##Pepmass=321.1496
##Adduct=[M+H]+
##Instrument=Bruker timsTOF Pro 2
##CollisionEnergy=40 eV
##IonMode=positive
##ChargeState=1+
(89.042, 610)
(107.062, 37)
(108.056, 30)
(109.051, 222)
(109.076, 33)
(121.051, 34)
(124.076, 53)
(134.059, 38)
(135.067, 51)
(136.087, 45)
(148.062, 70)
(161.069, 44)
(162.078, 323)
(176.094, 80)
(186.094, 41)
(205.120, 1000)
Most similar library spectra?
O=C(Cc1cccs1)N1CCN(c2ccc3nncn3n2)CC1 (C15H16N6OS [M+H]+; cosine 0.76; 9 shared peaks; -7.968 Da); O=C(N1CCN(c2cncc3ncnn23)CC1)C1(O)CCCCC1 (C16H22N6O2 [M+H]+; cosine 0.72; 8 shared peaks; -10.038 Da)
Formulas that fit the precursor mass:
C8H19F3N6O4 (+1.0 ppm), C14H20N6OS (+1.2 ppm), C21H20O3 (+3.4 ppm), C19H22F2S (+4.0 ppm), C10H20N6O6 (-6.6 ppm); 40 CHNOPSFCl formulas within 10 ppm
Deduce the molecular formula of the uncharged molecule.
C14H20N6OS
Fragmentation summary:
205.120 C9H13N6+, 162.078 C7H8N5+, 89.042 C4H9S+
What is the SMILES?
CCC(SC)C(=O)N1CCN(c2cncc3ncnn23)CC1
